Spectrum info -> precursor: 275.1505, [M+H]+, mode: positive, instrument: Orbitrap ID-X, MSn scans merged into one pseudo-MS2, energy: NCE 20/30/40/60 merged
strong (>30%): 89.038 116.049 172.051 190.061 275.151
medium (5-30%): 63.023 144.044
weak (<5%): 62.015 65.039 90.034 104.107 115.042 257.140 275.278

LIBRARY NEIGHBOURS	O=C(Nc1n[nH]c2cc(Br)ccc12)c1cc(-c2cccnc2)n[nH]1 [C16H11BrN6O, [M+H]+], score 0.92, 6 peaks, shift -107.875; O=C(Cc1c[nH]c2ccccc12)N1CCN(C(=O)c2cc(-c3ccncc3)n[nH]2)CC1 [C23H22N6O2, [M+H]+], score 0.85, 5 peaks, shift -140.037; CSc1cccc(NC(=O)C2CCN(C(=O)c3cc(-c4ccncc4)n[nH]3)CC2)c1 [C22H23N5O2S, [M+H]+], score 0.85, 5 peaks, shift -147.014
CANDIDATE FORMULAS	C6H20ClFN8O (-0.1 ppm), C14H18N4O2 (+0.9 ppm), C9H19ClN8 (+4.0 ppm); 7 CHNOPSFCl formulas within 5 ppm
FORMULA	C14H18N4O2
SMILES	CC(C)C(CO)NC(=O)c1cc(-c2ccncc2)n[nH]1
